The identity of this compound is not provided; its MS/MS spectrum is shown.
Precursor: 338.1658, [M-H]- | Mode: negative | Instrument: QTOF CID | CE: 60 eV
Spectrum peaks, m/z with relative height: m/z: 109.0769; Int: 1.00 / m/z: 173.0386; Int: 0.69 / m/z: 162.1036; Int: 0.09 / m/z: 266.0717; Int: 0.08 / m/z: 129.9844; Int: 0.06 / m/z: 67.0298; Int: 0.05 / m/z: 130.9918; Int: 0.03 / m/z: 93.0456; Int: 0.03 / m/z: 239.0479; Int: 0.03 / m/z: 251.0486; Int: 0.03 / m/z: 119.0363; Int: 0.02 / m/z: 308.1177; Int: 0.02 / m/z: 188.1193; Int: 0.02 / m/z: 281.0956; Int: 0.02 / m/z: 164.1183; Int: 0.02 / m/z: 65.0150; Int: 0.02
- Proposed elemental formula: C15H25N5O2S
- SMILES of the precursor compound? CC(C)n1cc(S(=O)(=O)Nc2cc(CC(C)(C)C)nn2C)cn1
